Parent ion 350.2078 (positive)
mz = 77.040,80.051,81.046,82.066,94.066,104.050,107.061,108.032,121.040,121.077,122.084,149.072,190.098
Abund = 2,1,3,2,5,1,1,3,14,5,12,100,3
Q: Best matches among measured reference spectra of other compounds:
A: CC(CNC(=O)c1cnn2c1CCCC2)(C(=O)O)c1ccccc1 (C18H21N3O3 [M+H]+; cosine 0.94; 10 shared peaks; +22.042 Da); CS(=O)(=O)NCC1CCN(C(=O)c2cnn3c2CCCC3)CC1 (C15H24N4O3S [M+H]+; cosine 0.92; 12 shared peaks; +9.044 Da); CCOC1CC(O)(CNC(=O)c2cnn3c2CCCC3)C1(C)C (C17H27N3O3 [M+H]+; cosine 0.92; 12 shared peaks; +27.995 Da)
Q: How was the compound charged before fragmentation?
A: [M+H]+
Q: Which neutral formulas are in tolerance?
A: C18H27N3O4 (+1.1 ppm), C16H29F2N3OS (+1.7 ppm), C13H28ClN7O2 (+3.5 ppm), C12H28N7O3P (+4.0 ppm); 27 CHNOPSFCl formulas within 10 ppm
Q: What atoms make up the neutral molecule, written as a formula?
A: C18H27N3O4
Q: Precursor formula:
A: C18H28N3O4+
Q: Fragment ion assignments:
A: 149.072 C8H9N2O+; 122.084 C7H10N2+; 121.077 C7H9N2+; 121.040 C6H5N2O+; 94.066 C6H8N+
Q: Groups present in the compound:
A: ester; amide; methoxy; pyrazole
Q: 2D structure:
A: CCOC1CC(NC(=O)c2cnn3c2CCCC3)(C(=O)OC)C1(C)C
Q: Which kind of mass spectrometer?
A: Bruker timsTOF Pro 2
Q: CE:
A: 60 eV
Q: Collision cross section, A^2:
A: 183.2
